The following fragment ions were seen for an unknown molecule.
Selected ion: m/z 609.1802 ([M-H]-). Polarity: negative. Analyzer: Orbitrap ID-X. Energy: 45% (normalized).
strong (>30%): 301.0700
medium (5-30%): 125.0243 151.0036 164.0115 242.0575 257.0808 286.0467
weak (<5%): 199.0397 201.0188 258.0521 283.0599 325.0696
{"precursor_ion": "C28H33O15-", "fragments": "301.0700 C16H13O6-; 286.0467 C15H10O6-; 283.0599 C16H11O5-; 257.0808 C15H13O4-; 242.0575 C14H10O4-; 164.0115 C8H4O4-; 151.0036 C7H3O4-; 125.0243 C6H5O3-", "formula": "C28H34O15", "rdbe": "12", "name": "Neohesperidin", "smiles": "c1cc(OC)c(O)cc1C1CC(=O)c2c(O)cc(OC3OC(CO)C(O)C(O)C3OC3OC(C)C(O)C(O)C3O)cc2O1", "main_genus": "Citrus"}
